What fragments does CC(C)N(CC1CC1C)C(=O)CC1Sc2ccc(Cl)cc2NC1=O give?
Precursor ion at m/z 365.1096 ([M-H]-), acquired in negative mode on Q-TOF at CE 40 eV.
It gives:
mass,relative abundance,annotation
167.9682,1.000,C7H3ClNS-
193.9836,0.472,C9H5ClNS-
157.9837,0.431,C6H5ClNS-
156.9758,0.130,C9HOS-
365.1088,0.118,C18H22ClN2O2S-
221.9785,0.092,C10H5ClNOS-
236.0302,0.039,C12H11ClNS-
183.9633,0.031,C7H3ClNOS-
262.0446,0.025,C14H13ClNS-
